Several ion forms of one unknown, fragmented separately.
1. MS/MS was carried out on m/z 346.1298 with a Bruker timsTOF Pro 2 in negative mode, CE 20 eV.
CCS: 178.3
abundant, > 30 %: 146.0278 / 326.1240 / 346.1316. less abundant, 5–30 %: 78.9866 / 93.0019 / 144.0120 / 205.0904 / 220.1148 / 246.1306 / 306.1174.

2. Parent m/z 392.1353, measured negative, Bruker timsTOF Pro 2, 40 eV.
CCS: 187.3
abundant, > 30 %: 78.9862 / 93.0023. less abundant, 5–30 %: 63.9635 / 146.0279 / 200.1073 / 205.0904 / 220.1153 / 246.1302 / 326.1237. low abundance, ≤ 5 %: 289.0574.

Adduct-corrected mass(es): 347.1371 from 346.1298 as [M-H]-; 347.1371 from 392.1353 as [M+HCOO]-.
1. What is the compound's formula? C16H23F2NO3S
2. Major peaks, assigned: from the [M+HCOO]- precursor, 246.1302 C15H17FNO-, 205.0904 C9H17O3S-, 146.0279 C5H8NO2S-, 93.0023 C2H5O2S-, 78.9862 CH3O2S-
3. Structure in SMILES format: CC(C)(C)C(NC(=O)CCCS(C)(=O)=O)c1ccc(F)cc1F
4. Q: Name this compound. N-[1-(2,4-difluorophenyl)-2,2-dimethylpropyl]-4-methanesulfonylbutanamide
